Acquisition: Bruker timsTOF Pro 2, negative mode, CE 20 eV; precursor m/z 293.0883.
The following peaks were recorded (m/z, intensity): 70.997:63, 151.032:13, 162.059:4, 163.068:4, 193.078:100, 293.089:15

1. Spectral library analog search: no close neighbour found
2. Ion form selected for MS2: [M-H]-
3. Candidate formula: C13H15FN4OS
4. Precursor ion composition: C13H14FN4OS-
5. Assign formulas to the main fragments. 193.078 C10H10FN2O-; 163.068 C9H8FN2-; 162.059 C9H7FN2-; 151.032 C7H4FN2O-
6. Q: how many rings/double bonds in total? 8
7. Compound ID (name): N-{4-fluoro-2-[(propan-2-yl)amino]phenyl}-4-methyl-1,2,3-thiadiazole-5-carboxamide
8. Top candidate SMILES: Cc1nnsc1C(=O)Nc1ccc(F)cc1NC(C)C
